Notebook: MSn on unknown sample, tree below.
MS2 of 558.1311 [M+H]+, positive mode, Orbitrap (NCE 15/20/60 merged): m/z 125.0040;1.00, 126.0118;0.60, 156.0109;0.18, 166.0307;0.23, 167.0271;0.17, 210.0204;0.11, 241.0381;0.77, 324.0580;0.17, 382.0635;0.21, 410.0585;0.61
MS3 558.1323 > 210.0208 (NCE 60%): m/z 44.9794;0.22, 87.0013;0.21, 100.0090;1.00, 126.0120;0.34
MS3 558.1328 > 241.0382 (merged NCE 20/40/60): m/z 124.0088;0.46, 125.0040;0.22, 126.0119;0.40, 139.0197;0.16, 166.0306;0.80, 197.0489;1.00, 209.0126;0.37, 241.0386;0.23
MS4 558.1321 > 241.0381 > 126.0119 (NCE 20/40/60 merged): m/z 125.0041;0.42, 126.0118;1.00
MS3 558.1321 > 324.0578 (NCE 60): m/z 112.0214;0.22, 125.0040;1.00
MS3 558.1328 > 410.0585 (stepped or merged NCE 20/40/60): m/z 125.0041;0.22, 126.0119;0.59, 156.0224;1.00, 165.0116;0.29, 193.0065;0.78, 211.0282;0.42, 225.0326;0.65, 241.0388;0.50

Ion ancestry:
C21H28N5O9S2+ -(C12H20N4O6S)-> C9H8NO3S+
C21H28N5O9S2+ -(C6H12O4)-> C15H16N5O5S2+
Neutral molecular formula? C21H27N5O9S2. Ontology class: Organoheterocyclic compounds > Lactams > Beta lactams. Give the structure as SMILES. COCC1=C(C(=O)OC(C)OC(=O)OC(C)C)N2C(=O)C(NC(=O)C(=NOC)c3csc(N)n3)C2SC1. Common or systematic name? cefpodoxime proxetil.
